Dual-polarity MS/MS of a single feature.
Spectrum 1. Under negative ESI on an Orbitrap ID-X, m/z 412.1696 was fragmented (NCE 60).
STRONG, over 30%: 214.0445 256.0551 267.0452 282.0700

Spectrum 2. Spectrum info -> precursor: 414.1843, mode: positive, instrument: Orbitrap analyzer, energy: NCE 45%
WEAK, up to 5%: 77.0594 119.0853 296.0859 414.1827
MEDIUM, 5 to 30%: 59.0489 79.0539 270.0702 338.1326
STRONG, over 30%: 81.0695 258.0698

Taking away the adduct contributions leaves 413.1769 from 412.1696 as [M-H]-; 413.1770 from 414.1843 as [M+H]+.
Q: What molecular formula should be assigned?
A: C22H27N3O3S
Q: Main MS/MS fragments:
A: from the [M-H]- precursor, 282.0700 C15H12N3OS-, 256.0551 C13H10N3OS-, 214.0445 C11H8N3S-
Q: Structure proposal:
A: COCCOC1CCC(Nc2cc(=O)n(C)c3ccc(-c4cncs4)cc23)CC1
Q: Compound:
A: CD38 inhibitor 1
